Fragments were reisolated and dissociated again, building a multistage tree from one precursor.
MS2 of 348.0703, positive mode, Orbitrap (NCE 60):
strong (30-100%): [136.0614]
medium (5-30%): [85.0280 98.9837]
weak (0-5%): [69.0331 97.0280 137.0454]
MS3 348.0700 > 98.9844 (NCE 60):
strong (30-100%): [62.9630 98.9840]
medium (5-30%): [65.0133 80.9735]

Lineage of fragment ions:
C10H15N5O7P+ -(C10H11N5O3)-> H4O4P+
adduct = [M+H]+
formula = C10H14N5O7P
np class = Carbohydrates / Nucleosides / Purine nucleos(t)ides
smiles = Nc1ncnc2c1ncn2C1OC(CO)C(OP(=O)(O)O)C1O
name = 3'-Adenylic acid
main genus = Homo
